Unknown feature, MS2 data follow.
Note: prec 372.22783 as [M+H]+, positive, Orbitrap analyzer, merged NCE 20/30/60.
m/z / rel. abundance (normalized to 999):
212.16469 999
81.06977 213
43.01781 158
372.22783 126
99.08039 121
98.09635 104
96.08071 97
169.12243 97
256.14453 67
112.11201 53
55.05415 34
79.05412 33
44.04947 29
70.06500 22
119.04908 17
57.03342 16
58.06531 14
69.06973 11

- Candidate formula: C21H29N3O3
- What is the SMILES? Cc1ccc(-c2nnc(CN3CCC(OCC4CCCCO4)CC3)o2)cc1
